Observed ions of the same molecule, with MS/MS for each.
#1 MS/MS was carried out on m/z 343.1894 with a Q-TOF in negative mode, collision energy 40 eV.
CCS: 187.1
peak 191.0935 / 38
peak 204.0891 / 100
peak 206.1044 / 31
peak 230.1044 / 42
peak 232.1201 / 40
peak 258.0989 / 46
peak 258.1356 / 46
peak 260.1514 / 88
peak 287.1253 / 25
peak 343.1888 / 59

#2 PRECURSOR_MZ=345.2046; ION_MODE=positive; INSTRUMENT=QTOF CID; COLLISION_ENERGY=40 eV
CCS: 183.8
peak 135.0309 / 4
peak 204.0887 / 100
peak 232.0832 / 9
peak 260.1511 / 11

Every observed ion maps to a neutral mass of 344.1967 from 343.1894 as [M-H]-; 344.1973 from 345.2046 as [M+H]+.
Question: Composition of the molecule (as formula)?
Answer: C17H24N6O2
Question: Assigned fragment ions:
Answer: from the [M+H]+ precursor, 260.1511 C13H18N5O+, 232.0832 C10H10N5O2+, 204.0887 C9H10N5O+, 135.0309 C5H3N4O+
Question: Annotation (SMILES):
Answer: CC(C)(C)n1ncc2c(=O)[nH]c(N3CCCC3C(=O)NC3CC3)nc21
